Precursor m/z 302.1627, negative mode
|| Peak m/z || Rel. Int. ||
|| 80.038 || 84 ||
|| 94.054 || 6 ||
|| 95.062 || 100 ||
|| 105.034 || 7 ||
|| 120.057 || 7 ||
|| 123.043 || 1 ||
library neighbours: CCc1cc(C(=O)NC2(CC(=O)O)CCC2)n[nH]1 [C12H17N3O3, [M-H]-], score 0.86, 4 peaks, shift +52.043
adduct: [M-H]-
formula: C15H21N5O2
rdbe: 8
smiles: CCc1nc(C(=O)NC2CCOC2c2cnn(C)c2C)c[nH]1
instrument: Bruker timsTOF Pro 2
collision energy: 60 eV
ccs: 177.7
